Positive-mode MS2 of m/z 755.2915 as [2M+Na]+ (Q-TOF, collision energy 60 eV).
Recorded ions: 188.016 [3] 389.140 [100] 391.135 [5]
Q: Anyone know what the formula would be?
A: C20H22N4OS
Q: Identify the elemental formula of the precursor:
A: C40H44N8NaO2S2+
Q: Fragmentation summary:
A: 389.140 C20H22N4NaOS+
Q: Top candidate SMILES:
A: CC(C)c1cccc2c1CCN(C(=O)c1cn(Cc3cccs3)nn1)C2
Q: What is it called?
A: 5-(propan-2-yl)-2-{1-[(thiophen-2-yl)methyl]-1H-1,2,3-triazole-4-carbonyl}-1,2,3,4-tetrahydroisoquinoline
